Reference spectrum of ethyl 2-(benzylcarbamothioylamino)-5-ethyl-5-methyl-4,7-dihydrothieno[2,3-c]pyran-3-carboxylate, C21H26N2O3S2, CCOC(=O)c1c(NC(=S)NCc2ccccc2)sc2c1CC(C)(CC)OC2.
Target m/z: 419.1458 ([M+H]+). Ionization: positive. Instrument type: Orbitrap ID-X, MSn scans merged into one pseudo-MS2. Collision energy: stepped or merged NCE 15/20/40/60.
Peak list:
m/z (Th) | rel_int | ion
54.0338 | 0.03 | 
59.9902 | 0.13 | CH2NS+
65.0385 | 0.10 | C5H5+
80.0494 | 0.09 | 
83.9902 | 0.05 | 
91.0542 | 0.20 | C7H7+
97.0106 | 0.09 | 
124.0215 | 0.34 | C6H6NS+
152.0164 | 1.00 | C7H6NOS+
170.0271 | 0.02 | C7H8NO2S+
198.0583 | 0.02 | C9H12NO2S+
224.0738 | 0.71 | C11H14NO2S+
270.1157 | 0.12 | C13H20NO3S+
